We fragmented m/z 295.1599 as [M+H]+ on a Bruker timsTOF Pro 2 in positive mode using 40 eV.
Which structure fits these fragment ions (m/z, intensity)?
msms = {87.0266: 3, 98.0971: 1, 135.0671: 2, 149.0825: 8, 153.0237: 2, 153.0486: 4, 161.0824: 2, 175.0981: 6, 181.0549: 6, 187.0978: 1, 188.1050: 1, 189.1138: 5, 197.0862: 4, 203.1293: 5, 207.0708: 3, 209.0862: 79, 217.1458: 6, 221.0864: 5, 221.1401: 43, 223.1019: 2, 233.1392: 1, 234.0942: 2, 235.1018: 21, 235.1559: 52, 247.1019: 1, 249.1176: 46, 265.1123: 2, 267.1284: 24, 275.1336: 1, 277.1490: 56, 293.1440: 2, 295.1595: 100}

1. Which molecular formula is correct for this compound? C14H22N4OS
2. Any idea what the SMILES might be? CC1CN(c2cc(N3CCSCC3)ncn2)CCC1O
3. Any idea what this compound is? 3-methyl-1-[6-(thiomorpholin-4-yl)pyrimidin-4-yl]piperidin-4-ol
